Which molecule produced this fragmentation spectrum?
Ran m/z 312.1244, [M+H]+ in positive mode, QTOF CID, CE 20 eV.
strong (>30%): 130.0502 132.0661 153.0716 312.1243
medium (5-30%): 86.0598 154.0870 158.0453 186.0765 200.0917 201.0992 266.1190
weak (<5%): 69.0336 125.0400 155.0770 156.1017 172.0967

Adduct [M+H]+ -> M = 312.1244 - 1.0073 = 311.1171 Da
The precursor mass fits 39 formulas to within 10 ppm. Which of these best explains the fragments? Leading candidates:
C15H18FNO5 +0.7 ppm, 100%
C9H19FN5O4P +4.0 ppm, 100%
C8H15F2N7O4 +5.7 ppm, 100%
C11H14FN7O3 +9.3 ppm, 94%
Fragment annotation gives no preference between C15H18FNO5 and C8H15F2N7O4; C15H18FNO5 is the formula (+0.7 ppm, RDBE 7).
Taking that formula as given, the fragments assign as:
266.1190 C14H17FNO3+, loss of formic acid (or H2O + CO) (CH2O2)
201.0992 C9H15NO4+, loss of C6H4FO
200.0917 C9H14NO4+, loss of C6H5FO
186.0765 C8H12NO4+, loss of C7H7FO
158.0453 C6H8NO4+, loss of C9H11FO
153.0716 C9H10FO+, loss of C6H9NO4
132.0661 C5H10NO3+, loss of C10H9FO2
130.0502 C5H8NO3+, loss of C10H11FO2
86.0598 C4H8NO+, loss of C11H11FO4
Here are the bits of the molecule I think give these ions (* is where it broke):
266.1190 *C1CN(C(=O)C(CC)Oc2ccccc2F)CCO1
201.0992 *C(CC)C(=O)N1CCOC(C(=O)O)C1
200.0917 *C(CC)C(=O)N1CCOC(C(=O)O)C1
186.0765 *CC(*)C(=O)N1CCOC(C(=O)O)C1
The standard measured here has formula C15H18FNO5 and structure CCC(Oc1ccccc1F)C(=O)N1CCOC(C(=O)O)C1.
